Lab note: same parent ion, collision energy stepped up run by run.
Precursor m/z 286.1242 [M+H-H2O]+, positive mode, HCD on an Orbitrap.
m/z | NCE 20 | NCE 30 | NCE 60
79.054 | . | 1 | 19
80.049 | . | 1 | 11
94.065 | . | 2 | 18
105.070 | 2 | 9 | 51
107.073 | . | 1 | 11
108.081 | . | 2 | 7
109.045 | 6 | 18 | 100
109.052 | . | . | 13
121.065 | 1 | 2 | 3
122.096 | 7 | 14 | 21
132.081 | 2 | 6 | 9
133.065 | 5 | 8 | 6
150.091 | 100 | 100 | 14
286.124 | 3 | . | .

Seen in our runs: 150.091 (C9H12NO+) tops the low-energy scan, 109.045 (C7H6F+) tops the high-energy scan.
{"fragments": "150.091 C9H12NO+, 122.096 C8H12N+, 109.052 C6H7NO+, 109.045 C7H6F+, 107.073 C7H9N+, 105.070 C8H9+, 94.065 C6H8N+, 80.049 C5H6N+", "formula": "C17H18FNO3", "smiles": "O=C(Cc1ccc(F)cc1)NCC(O)(c1ccco1)C1CC1"}
